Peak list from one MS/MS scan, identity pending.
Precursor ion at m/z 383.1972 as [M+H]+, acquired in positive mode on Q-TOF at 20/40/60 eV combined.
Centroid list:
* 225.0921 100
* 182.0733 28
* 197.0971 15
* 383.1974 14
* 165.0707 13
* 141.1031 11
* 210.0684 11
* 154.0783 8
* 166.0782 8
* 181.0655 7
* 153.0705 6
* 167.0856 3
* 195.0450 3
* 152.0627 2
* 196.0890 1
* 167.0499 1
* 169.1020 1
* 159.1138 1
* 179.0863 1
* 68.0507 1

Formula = C22H26N2O4
Name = rac-2-[(3R,4S)-4-hydroxy-1-{4-methoxy-2'-methyl-[1,1'-biphenyl]-2-carbonyl}pyrrolidin-3-yl]-N-methylacetamide
Smiles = CNC(=O)CC1CN(C(=O)c2cc(OC)ccc2-c2ccccc2C)CC1O
